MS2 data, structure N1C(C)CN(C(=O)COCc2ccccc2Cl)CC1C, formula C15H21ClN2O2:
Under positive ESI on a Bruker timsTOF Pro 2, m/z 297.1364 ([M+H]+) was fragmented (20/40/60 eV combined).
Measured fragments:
89.039	8	C7H5+
90.047	3	C7H6+
99.000	5
125.016	100	C7H6Cl+
171.114	5	C8H15N2O2+
297.138	8	C15H22ClN2O2+
